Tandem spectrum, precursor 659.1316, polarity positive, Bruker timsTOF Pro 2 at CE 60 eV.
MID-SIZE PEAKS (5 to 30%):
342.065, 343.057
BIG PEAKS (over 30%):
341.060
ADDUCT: [2M+Na]+
NEUTRAL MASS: 318.0708
FORMULA: C12H18N2O4S2
FRAGMENTS: 341.060 C12H18N2NaO4S2+
